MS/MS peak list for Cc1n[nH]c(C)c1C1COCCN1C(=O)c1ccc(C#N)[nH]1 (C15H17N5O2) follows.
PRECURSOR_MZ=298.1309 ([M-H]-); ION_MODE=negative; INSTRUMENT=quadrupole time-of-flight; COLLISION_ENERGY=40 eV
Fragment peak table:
91.0305 100 C5H3N2-
160.0518 71 C8H6N3O-
130.0411 57 C7H4N3-
116.0258 30 C6H2N3-
137.0720 30 C7H9N2O-
90.0217 12 C5H2N2-
136.0644 11
96.0452 11 C5H6NO-
150.1041 10 C8H12N3-
95.0618 10 C5H7N2-
107.0615 9 C6H7N2-
174.0675 8 C9H8N3O-
118.0176 6
178.0620 6 C8H8N3O2-
109.0771 6 C6H9N2-
89.0144 4 C5HN2-
122.0485 4
135.0198 3
202.0622 3 C10H8N3O2-
180.1147 3 C9H14N3O-
Ion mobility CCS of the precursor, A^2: 170.8
